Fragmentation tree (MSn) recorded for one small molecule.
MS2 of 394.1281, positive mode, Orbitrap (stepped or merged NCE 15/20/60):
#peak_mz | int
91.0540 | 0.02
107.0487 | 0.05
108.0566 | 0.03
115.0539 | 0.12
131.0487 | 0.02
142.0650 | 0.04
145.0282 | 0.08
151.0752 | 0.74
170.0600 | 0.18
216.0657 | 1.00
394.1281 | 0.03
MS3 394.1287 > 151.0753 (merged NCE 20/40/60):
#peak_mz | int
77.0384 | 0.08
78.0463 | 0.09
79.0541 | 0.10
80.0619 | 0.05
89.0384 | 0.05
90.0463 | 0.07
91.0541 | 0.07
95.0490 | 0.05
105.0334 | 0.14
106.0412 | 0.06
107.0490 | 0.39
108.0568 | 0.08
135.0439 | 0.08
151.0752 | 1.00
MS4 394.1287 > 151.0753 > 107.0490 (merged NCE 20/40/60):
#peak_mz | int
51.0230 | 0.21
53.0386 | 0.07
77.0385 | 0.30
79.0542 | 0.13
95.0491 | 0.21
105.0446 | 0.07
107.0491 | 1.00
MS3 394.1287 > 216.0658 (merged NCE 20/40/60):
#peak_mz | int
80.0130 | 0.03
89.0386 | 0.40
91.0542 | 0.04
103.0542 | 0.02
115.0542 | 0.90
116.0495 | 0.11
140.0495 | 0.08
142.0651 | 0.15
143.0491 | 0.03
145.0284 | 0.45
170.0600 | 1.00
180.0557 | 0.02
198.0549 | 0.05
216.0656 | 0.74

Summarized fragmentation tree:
C22H20NO6+ -(C13H9NO4)-> C9H11O2+ -(C2H4O)-> C7H7O+
C22H20NO6+ -(C10H10O3)-> C12H10NO3+
So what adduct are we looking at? [M+H]+. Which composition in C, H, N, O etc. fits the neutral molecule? C22H19NO6. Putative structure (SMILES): COc1ccc(CC(=O)OCc2cc(-c3cc4ccccc4o3)on2)cc1OC.
